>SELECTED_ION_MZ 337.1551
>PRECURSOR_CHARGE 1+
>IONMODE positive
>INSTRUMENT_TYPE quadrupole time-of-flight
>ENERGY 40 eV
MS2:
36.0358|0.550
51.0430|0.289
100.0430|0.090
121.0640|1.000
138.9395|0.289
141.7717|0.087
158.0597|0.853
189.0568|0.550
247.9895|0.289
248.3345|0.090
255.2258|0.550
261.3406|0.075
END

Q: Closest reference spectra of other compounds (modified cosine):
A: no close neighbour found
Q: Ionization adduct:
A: [M+H]+
Q: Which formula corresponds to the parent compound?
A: C20H20N2O3
Q: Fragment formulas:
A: 158.0597 C10H8NO+; 121.0640 C8H9O+
Q: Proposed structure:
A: COc1ccc(CN(C)C(=O)Cn2ccc3ccccc3c2=O)cc1
